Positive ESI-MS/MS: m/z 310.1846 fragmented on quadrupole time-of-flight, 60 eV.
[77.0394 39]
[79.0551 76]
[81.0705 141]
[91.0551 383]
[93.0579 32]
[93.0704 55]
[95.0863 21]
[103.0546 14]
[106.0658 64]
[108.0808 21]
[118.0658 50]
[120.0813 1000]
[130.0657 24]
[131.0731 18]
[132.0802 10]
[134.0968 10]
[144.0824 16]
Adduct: [M+H]+
Formula: C17H27NO2S
Fragments: 120.0813 C8H10N+; 118.0658 C8H8N+; 106.0658 C7H8N+; 93.0704 C7H9+; 91.0551 C7H7+; 81.0705 C6H9+; 79.0551 C6H7+; 77.0394 C6H5+
Groups: sulfone; aniline nitrogen; benzene ring
Smiles: C1CC(CNc2ccccc2CS(C)(=O)=O)CC(C)(C)C1
